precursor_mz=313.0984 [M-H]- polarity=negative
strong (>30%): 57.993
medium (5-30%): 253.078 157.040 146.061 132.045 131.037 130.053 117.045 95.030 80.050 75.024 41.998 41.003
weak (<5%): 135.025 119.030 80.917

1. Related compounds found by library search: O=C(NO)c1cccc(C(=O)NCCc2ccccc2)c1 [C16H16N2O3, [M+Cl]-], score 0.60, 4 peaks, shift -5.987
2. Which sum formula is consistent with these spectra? C17H15FN2O3
3. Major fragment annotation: 95.030 C6H4F-, 57.993 CNO2-, 41.998 CNO-
4. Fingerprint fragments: 41.998 = cyanate
5. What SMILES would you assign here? Cn1cc(C=CC(=O)c2cccc(F)c2)cc1C=CC(=O)NO
6. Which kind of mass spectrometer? Orbitrap ID-X
7. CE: NCE 60%
